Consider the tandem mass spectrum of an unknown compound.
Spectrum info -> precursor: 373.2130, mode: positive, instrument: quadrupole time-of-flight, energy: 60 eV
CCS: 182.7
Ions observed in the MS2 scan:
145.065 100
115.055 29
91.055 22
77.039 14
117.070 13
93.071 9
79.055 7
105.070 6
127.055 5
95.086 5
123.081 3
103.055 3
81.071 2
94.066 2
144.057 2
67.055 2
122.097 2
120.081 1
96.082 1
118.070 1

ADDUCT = [M+H]+
FORMULA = C21H28N2O4
SMILES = o1c(C)c(CNC(=O)NC2CC(OCC)C23CCOCC3)c2ccccc12
